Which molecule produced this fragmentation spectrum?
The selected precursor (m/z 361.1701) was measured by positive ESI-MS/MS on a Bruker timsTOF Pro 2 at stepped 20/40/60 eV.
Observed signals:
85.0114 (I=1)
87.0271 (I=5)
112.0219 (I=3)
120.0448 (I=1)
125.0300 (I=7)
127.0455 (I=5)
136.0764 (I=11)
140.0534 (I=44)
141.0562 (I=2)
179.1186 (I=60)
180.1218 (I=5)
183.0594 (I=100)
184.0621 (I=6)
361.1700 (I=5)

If [M+H]+ is correct, the neutral compound is 361.1701 - 1.0073 = 360.1628 Da.
Accurate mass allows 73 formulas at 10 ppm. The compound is C18H24N4O2S (+2.3 ppm, 9 rings plus double bonds).
Reading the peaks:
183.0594 C8H11N2OS+, loss of C10H14N2O
179.1186 C10H15N2O+, loss of C8H10N2OS
140.0534 C7H10NS+, loss of C11H15N3O2
136.0764 C8H10NO+, loss of C10H15N3OS
127.0455 C6H9NS+, loss of C12H16N3O2
125.0300 C6H7NS+, loss of C12H18N3O2
Correct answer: CCc1cnc(CCNC(=O)N2CCN(c3ccccc3O)CC2)s1 with formula C18H24N4O2S
